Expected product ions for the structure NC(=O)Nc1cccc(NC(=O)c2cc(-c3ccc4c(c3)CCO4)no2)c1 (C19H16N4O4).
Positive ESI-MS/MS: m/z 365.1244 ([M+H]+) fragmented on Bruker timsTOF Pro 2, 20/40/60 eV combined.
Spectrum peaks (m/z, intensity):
**strong (> 30 %)** 158.060 [C10H8NO+]	186.056 [C11H8NO2+]	348.099 [C19H14N3O4+]
**medium (5–30 %)** 103.055 [C8H7+]	145.040 [C8H5N2O+]	146.060 [C9H8NO+]	322.119 [C18H16N3O3+]	365.125 [C19H17N4O4+]
CCS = 201.4
